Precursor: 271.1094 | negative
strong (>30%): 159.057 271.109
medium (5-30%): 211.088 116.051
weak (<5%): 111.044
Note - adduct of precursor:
[M-H]-
Formula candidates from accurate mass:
C15H16N2O3 (+2.1 ppm), C11H20F3O2P (+5.1 ppm), C13H13FN6 (-7.0 ppm), C8H13FN8O2 (+7.8 ppm), C15H19ClF2 (+8.6 ppm); 27 CHNOPSFCl formulas within 10 ppm
State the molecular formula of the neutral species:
C15H16N2O3
Can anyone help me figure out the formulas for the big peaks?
211.088 C13H11N2O-; 159.057 C9H7N2O-; 116.051 C8H6N-
Can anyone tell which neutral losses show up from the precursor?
C2H4O2 (acetic acid) to 211.088
Groups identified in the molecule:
carboxylic acid; amide; nitrile; benzene ring
Elucidated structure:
N#CCc1ccc(C(=O)NC(CC(=O)O)C2CC2)cc1
MS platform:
Bruker timsTOF Pro 2
CE:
20 eV
Collision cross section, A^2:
171.7
